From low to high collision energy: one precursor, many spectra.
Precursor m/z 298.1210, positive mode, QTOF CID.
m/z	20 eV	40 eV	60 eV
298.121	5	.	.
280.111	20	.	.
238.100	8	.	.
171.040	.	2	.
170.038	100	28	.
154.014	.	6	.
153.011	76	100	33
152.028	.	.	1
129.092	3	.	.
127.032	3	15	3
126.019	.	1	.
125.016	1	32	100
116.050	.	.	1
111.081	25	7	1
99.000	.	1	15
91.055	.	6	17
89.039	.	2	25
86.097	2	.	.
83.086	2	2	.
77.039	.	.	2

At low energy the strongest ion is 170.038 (C8H9ClNO+), but at high energy 125.016 (C7H6Cl+) outgrows it.
adduct	[M+H]+
formula	C15H20ClNO3
smiles	Cc1cccc(C(=O)NC(C)(CC(=O)O)C(C)C)c1Cl
